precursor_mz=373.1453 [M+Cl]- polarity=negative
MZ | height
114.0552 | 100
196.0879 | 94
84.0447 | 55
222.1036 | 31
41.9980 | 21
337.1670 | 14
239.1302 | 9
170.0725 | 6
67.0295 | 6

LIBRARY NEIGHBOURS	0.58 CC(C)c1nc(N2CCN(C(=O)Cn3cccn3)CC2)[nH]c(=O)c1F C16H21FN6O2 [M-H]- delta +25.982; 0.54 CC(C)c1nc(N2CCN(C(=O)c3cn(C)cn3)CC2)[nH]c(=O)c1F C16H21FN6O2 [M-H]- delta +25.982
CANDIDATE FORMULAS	C16H23FN4O3 (+1.4 ppm), C12H22N10S (+2.8 ppm), C14H28FN2O4P (-3.5 ppm), C15H28ClFN2O3 (-4.0 ppm), C10H24FN8O2P (+4.5 ppm); 16 CHNOPSFCl formulas within 5 ppm
FORMULA	C16H23FN4O3
PRECURSOR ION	C16H23ClFN4O3-
DIAGNOSTIC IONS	41.9980 = cyanate
SMILES	CC(C)c1nc(N2CCN(C(=O)C3CCOC3)CC2)[nH]c(=O)c1F
INSTRUMENT	Orbitrap ID-X
COLLISION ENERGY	NCE 60
